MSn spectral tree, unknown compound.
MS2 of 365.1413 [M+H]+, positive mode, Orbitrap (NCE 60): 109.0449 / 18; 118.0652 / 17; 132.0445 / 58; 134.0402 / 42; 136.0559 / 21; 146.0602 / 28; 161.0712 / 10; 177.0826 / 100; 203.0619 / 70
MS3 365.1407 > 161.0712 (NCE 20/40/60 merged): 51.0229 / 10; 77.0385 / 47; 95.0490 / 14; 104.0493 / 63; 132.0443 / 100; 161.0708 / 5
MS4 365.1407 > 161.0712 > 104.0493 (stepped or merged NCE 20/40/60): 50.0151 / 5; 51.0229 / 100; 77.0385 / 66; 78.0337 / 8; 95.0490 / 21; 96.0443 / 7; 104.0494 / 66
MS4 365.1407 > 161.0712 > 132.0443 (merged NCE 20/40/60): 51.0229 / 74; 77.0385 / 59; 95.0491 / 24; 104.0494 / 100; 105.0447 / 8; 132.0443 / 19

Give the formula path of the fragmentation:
C20H18FN4O2+ -(C11H9FN2O)-> C9H9N2O+ -(C2H3NO)-> C7H6N+
C20H18FN4O2+ -(C11H9FN2O)-> C9H9N2O+ -(CH3N)-> C8H6NO+
1. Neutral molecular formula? C20H17FN4O2
2. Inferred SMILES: c1cc(F)ccc1-c1cc(C(=O)Nc2ccc3c(c2)C(=O)NCC3)n(C)n1
